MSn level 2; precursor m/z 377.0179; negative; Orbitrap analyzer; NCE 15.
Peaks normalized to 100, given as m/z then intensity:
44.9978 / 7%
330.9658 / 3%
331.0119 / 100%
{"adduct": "[M+HCOO]-", "formula": "C12H17BrN2O2S", "groups": "amide; methoxy; thioether; pyridine; aryl bromide", "smiles": "COC(CCSC)CNC(=O)c1cncc(Br)c1"}
